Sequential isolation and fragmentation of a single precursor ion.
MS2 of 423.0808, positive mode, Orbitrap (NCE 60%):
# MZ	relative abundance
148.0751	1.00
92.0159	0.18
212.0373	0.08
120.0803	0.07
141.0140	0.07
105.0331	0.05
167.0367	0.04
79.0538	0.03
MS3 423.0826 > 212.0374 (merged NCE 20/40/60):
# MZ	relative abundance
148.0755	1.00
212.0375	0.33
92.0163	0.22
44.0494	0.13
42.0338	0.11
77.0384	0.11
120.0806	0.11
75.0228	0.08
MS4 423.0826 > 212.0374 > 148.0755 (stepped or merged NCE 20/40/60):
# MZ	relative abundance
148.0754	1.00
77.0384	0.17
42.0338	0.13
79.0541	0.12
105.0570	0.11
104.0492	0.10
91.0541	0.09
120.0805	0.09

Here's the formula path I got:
C19H17F2N2O5S+ -(C10H7F2NO2)-> C9H10NO3S+
ADDUCT	[M+H]+
FORMULA	C19H16F2N2O5S
SMILES	CN(C)S(=O)(=O)c1ccc(C(=O)OCc2cc(-c3ccc(F)cc3F)on2)cc1
